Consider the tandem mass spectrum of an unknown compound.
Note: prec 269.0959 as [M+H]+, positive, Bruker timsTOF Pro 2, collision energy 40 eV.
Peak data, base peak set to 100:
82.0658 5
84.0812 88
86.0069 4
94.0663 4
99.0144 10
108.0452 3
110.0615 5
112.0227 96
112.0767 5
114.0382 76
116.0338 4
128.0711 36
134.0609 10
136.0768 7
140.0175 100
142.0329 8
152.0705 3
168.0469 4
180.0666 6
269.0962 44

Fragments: 140.0175 C6H6NOS+, 112.0227 C5H6NS+, 84.0812 C5H10N+
Diagnostic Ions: 84.0812 = tetrahydropyridinium (piperidine type)
Formula: C12H16N2O3S
Smiles: CCc1ncc(C(=O)N2CCCC(C(=O)O)C2)s1
